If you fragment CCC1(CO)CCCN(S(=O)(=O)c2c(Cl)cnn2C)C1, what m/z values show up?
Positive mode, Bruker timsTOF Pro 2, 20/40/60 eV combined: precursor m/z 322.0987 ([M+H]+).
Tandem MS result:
medium, 5-30% at m/z 73.9800,80.0377,96.0815,110.0970,124.1126,131.0011,222.0104,248.0259,262.0417,322.0999.
tall, above 30% of base peak at m/z 178.9682,304.0888.
